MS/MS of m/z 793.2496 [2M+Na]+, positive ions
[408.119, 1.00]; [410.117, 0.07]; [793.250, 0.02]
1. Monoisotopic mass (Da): 385.1292
2. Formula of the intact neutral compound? C18H24ClNO6
3. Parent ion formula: C36H48Cl2N2NaO12+
4. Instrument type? Bruker timsTOF Pro 2
5. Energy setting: 20 eV
6. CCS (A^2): 266.6
